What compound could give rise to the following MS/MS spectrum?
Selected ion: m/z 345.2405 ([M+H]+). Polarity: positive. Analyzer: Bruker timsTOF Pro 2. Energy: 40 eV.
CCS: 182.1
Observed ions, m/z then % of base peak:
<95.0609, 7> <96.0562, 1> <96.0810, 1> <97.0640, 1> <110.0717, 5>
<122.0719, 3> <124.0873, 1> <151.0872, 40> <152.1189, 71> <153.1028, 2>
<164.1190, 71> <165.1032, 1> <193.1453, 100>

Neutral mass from [M+H]+: 345.2405 - 1.0073 = 344.2332 Da.
Even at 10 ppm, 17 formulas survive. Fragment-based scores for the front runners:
C15H29FN6O2 -1.1 ppm, 100%
C18H28N6O +2.2 ppm, 100%
C16H33N4O2P -2.6 ppm, 100%
C15H32N6OS -7.6 ppm, 100%
Candidate C18H28N6O preferred (+2.2 ppm, RDBE 8); candidates such as C15H29FN6O2 achieve the same coverage only with more heteroatom kinds.
Taking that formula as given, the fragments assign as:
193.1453 C10H17N4+, loss of C8H12N2O
164.1190 C9H14N3+, loss of C9H15N3O
152.1189 C8H14N3+, loss of C10H15N3O
151.0872 C8H11N2O+, loss of C10H18N4
95.0609 C5H7N2+, loss of C13H22N4O
Spectrum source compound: Cn1nccc1C1OCCC1CNCCc1nnc2n1CCCCC2, C18H28N6O.
